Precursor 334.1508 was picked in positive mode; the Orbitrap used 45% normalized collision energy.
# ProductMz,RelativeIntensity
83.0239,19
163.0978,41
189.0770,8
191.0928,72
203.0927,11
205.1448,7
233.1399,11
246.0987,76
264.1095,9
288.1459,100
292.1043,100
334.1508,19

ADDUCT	[M+H]+
FORMULA	C15H19N5O4
RDBE	9
SMILES	c1(=O)n(CC(=O)O)c(=O)c2c(nc3n(C(C)C)c(C)c(C)n23)n1C
